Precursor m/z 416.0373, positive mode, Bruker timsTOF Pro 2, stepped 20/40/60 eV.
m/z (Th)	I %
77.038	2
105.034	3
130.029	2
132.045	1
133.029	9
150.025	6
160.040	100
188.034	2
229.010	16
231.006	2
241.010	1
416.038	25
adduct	[M+H]+
neutral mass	415.0297
precursor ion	C18H14N3O5S2+
fragments	229.010 C8H9N2O2S2+; 160.040 C9H6NO2+; 150.025 C7H6N2S+; 133.029 C8H5O2+; 105.034 C7H5O+
diagnostic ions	105.034 = benzoyl, 77.038 = phenyl
formula	C18H13N3O5S2
rdbe	14
groups	amide; imide; sulfone; benzene ring; thiazole
smiles	CS(=O)(=O)c1ccc2nc(NC(=O)CN3C(=O)c4ccccc4C3=O)sc2c1
